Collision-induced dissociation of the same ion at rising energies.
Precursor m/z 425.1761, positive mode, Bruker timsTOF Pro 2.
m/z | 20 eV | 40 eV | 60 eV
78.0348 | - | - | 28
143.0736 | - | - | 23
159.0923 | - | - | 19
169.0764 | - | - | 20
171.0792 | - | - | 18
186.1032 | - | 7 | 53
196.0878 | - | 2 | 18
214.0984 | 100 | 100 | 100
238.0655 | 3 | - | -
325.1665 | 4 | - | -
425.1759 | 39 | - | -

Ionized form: [M+H]+
Product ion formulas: 214.0984 C12H12N3O+, 196.0878 C12H10N3+, 186.1032 C11H12N3+, 169.0764 C11H9N2+, 78.0348 C5H4N+
What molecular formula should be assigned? C21H24N6O2S
Annotated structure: CC(C)c1c(C(=O)N2CCCC(C(=O)Nc3nccs3)C2)cnn1-c1ccccn1
